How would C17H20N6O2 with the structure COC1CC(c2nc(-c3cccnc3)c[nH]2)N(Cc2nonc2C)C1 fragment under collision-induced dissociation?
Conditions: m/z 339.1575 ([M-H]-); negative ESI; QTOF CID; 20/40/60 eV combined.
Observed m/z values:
pic 83.024 / 17, pic 170.072 / 18, pic 182.072 / 10, pic 184.088 / 8, pic 194.072 / 8,
pic 196.088 / 10, pic 221.083 / 7, pic 223.099 / 12, pic 255.125 / 11, pic 266.105 / 10,
pic 282.136 / 48, pic 339.157 / 100
Ion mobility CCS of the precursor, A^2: 181.3
